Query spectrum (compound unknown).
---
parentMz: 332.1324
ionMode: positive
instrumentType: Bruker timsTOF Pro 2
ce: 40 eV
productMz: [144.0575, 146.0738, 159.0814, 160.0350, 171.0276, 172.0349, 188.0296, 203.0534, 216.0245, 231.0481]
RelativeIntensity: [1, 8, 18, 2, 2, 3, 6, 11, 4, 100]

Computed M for [M+H]+: 332.1324 - 1.0073 = 331.1251
Taking C18H21NO3S from the 53 candidates at 10 ppm (+2.7 ppm error, RDBE 9).
Diagnostic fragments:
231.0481 C13H11O2S+, loss of C5H11NO
216.0245 C12H8O2S+, loss of C6H14NO
203.0534 C12H11OS+, loss of C6H11NO2
188.0296 C11H8OS+, loss of C7H14NO2
Each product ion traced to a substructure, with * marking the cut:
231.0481 *C(=O)c1cc(-c2ccc(OC)cc2)c(C)s1
203.0534 *c1cc(-c2ccc(OC)cc2)c(C)s1
These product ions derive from COc1ccc(-c2cc(C(=O)NC3CCOCC3)sc2C)cc1, molecular formula C18H21NO3S.
